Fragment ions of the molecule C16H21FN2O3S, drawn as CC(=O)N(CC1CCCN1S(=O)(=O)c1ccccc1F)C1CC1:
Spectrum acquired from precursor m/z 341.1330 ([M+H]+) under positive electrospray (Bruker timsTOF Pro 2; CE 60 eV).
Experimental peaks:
M/Z:
70.065,80.050,82.066,84.081,85.053,94.066,96.081,108.081,110.097,113.084,122.097,126.092
RA:
14,14,20,100,13,37,15,22,18,29,32,46
assignment:
C4H8N+,C5H6N+,C5H8N+,C5H10N+,C4H7NO+,-,C6H10N+,C7H10N+,C7H12N+,C6H11NO+,C8H12N+,C7H12NO+
CCS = 169.8
